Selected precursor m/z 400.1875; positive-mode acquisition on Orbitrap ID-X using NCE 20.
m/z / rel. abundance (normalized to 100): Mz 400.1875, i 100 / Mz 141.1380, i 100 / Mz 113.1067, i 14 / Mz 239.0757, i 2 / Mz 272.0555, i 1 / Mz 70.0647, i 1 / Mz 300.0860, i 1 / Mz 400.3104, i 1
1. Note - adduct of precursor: [M+H]+
2. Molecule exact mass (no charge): 399.1803
3. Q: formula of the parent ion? C22H30N3S2+
4. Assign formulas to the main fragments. 141.1380 C8H17N2+, 113.1067 C6H13N2+
5. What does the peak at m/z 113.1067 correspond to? C6H13N2+
6. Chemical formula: C22H29N3S2
7. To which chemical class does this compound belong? Benzothiazines / Phenothiazines
8. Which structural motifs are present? tertiary amine; aniline nitrogen; thioether; benzene ring; piperazine
9. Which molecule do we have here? thiethylperazine
10. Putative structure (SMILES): CCSc1ccc2c(c1)N(CCCN1CCN(C)CC1)c1ccccc1S2
